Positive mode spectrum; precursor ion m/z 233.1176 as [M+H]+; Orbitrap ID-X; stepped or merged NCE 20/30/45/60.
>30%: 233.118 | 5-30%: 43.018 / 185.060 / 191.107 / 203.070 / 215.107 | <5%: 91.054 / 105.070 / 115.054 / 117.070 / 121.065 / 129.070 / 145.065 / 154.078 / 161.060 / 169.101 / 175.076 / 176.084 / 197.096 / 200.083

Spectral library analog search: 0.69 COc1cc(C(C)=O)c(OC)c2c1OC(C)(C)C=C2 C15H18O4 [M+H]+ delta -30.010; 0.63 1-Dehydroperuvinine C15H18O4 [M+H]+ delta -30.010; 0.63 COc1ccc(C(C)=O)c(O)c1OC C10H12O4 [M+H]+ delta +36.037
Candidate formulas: C7H16N6OS (-1.3 ppm), C14H16O3 (+1.6 ppm), C12H18F2S (+2.6 ppm); 4 CHNOPSFCl formulas within 5 ppm
Candidate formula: C14H16O3
Motif-indicating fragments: 91.054 = benzyl/tropylium
What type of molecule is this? 1-benzopyrans
Anyone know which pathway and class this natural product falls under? Terpenoids / Meroterpenoids
Q: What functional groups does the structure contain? ketone, methoxy, benzene ring
What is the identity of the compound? Encecalin
Resolved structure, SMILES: COc1cc2c(cc1C(C)=O)C=CC(C)(C)O2
Which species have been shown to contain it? Encelia farinosa, Tithonia diversifolia, Helianthella quinquenervis and others
